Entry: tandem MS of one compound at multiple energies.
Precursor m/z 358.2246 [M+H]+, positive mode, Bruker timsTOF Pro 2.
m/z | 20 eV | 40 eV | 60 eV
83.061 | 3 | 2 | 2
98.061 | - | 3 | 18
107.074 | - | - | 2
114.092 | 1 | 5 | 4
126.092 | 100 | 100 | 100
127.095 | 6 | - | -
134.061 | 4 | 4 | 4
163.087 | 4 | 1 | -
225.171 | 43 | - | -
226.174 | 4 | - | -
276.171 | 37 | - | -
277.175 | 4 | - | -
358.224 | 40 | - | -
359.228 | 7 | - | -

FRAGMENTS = 276.171 C15H22N3O2+; 225.171 C11H21N4O+; 126.092 C7H12NO+; 98.061 C5H8NO+
FORMULA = C19H27N5O2
SMILES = C(NC(=O)Cc1ccncc1C)C1OCCN(CC)C1c1nccn1C
